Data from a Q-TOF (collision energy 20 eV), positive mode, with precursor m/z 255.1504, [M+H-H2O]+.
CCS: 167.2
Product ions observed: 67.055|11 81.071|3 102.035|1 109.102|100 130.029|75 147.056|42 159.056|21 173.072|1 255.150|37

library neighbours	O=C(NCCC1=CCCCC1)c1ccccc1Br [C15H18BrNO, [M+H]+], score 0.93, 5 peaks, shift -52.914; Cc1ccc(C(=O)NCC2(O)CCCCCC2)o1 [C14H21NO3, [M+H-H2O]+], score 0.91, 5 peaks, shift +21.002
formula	C16H20N2O2
smiles	N#Cc1cccc(C(=O)NCC2(O)CCCCCC2)c1
